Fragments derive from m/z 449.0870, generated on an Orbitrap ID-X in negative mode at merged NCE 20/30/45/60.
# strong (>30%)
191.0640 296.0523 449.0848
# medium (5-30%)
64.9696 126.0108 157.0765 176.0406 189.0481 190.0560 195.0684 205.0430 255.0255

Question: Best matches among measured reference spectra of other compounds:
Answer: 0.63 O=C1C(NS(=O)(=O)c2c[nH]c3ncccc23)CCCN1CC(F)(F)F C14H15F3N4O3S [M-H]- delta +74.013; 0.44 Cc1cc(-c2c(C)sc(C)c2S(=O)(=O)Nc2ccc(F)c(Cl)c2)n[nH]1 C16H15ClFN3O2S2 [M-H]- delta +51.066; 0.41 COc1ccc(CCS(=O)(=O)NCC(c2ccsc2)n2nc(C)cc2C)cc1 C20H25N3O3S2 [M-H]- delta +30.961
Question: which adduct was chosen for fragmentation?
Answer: [M-H]-
Question: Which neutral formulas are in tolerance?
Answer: C19H12F2N10S (+1.7 ppm), C20H23ClN4O2S2 (-1.8 ppm), C16H19FN2O12 (+4.6 ppm); 183 CHNOPSFCl formulas within 5 ppm
Question: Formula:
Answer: C20H23ClN4O2S2
Question: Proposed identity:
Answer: 1-(3-CHLOROPHENYL)-4-{[2,5-DIMETHYL-4-(3-METHYL-1H-PYRAZOL-5-YL)THIOPHEN-3-YL]SULFONYL}PIPERAZINE
Question: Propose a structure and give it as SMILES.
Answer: Cc1cc(-c2c(C)sc(C)c2S(=O)(=O)N2CCN(c3cccc(Cl)c3)CC2)n[nH]1
